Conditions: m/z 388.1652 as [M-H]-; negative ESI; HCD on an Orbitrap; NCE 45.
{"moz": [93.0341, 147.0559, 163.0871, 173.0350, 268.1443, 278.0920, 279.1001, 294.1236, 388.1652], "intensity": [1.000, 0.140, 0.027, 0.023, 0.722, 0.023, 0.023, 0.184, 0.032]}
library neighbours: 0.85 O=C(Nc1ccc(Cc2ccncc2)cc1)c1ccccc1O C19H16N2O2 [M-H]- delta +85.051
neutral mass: 389.1739
candidate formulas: C16H28N3O6P (+2.3 ppm), C14H33FN3O2PS2 (-2.8 ppm), C23H23N3O3 (-3.8 ppm); 45 CHNOPSFCl formulas within 5 ppm
formula: C23H23N3O3
groups: amide, phenol, aniline nitrogen, benzene ring
smiles: Cc1ccc(NC(=O)c2cccc(N(C)C)c2)cc1NC(=O)c1ccc(O)cc1
